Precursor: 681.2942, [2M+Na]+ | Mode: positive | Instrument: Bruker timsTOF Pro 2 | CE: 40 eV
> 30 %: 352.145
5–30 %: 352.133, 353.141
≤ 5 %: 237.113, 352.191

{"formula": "C21H19N3O"}
